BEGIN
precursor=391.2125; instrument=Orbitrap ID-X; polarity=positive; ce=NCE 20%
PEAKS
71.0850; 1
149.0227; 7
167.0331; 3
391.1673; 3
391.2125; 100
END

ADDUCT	[M+H]+
NEUTRAL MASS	390.2056
CANDIDATE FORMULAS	C15H27F5N4O2 (-0.5 ppm), C23H26N4O2 (-0.9 ppm), C12H28F2N6O6 (+3.5 ppm); 36 CHNOPSFCl formulas within 5 ppm
FORMULA	C23H26N4O2
NAME	3-(4-METHOXYPHENYL)-N-[4-(PIPERIDIN-1-YL)QUINAZOLIN-6-YL]PROPANAMIDE
SMILES	COc1ccc(CCC(=O)Nc2ccc3ncnc(N4CCCCC4)c3c2)cc1
